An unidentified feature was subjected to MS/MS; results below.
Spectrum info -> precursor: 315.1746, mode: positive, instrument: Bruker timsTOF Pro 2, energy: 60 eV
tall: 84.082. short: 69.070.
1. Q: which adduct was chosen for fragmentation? [M+H]+
2. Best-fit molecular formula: C15H26N2O3S
3. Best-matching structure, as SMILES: O=C(C1CCCC1)N1CCCC(S(=O)(=O)N2CCCC2)C1
